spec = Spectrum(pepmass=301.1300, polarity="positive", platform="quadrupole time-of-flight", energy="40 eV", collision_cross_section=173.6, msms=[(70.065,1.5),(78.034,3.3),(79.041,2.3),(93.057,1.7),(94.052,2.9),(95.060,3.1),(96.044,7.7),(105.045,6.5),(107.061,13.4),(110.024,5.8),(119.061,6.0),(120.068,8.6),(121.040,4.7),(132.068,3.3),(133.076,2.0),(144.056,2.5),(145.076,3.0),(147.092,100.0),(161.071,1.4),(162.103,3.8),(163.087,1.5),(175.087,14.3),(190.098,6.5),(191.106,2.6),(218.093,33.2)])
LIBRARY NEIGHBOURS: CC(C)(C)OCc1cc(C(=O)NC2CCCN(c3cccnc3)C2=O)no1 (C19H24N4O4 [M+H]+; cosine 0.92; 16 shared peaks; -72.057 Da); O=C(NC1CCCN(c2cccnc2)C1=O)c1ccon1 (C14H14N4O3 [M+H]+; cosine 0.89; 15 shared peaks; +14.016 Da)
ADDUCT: [M+H]+
FORMULA: C15H16N4O3
PRECURSOR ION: C15H17N4O3+
FRAGMENTS: 218.093 C11H12N3O2+; 175.087 C10H11N2O+; 147.092 C9H11N2+
GROUPS: amide, lactam, pyridine
SMILES: Cc1cc(C(=O)NC2CCCN(c3cccnc3)C2=O)no1
NAME: 5-methyl-N-[2-oxo-1-(pyridin-3-yl)piperidin-3-yl]-1,2-oxazole-3-carboxamide
